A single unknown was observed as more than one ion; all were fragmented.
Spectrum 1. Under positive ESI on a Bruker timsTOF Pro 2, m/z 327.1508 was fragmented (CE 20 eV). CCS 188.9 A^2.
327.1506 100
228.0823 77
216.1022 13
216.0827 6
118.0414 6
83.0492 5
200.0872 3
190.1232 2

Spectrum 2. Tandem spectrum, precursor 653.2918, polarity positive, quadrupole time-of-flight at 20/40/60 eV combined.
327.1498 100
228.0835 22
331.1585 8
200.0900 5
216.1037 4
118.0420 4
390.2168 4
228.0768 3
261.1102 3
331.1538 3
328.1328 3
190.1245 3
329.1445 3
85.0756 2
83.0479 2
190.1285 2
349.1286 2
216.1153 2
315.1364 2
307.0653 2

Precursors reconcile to 326.1435 from 327.1508 as [M+H]+; 326.1423 from 653.2918 as [2M+H]+.
{"formula": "C19H19FN2O2", "fragments": "from the [2M+H]+ precursor, 327.1498 C19H20FN2O2+", "smiles": "CC1CC1C(=O)NCc1ccc(C(=O)Nc2ccc(F)cc2)cc1", "name": "N-(4-fluorophenyl)-4-{[(2-methylcyclopropyl)formamido]methyl}benzamide"}
